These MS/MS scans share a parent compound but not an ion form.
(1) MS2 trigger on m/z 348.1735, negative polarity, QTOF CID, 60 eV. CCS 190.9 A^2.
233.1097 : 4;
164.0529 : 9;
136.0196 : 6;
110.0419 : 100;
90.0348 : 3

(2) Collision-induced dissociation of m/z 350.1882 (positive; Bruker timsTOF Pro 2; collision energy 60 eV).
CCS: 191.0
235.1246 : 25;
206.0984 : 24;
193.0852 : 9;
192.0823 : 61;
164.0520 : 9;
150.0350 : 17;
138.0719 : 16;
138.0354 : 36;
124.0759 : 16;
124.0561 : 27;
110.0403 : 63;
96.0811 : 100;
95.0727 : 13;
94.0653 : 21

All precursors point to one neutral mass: 349.1808 from 348.1735 as [M-H]-; 349.1809 from 350.1882 as [M+H]+.
Q: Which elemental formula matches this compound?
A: C18H24FN3O3
Q: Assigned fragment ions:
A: from the [M-H]- precursor, 233.1097 C13H14FN2O-, 164.0529 C9H7FNO-, 110.0419 C6H5FN-
Q: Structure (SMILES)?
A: O=C(Nc1ccc(F)cc1)C1CCN(CC(=O)N2CCOCC2)CC1
